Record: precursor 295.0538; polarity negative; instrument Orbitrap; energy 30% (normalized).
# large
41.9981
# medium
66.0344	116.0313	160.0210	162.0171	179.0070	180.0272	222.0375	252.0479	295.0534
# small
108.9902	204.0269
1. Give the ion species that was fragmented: [M-H]-
2. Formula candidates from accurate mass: C10H11F3N2O5 (-3.1 ppm), C7H14FN6O2PS (-3.3 ppm), C8H11ClF2N6O2 (+3.6 ppm); 30 CHNOPSFCl formulas within 5 ppm
3. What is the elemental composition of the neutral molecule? C10H11F3N2O5
4. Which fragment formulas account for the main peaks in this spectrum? 252.0479 C9H9F3NO4-; 179.0070 C5H2F3N2O2-; 41.9981 CNO-
5. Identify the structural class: Nucleosides, nucleotides, and analogues > Pyrimidine nucleosides > Pyrimidine 2-deoxyribonucleosides
6. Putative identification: Trifluridine
7. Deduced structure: O=c1[nH]c(=O)n(C2CC(O)C(CO)O2)cc1C(F)(F)F
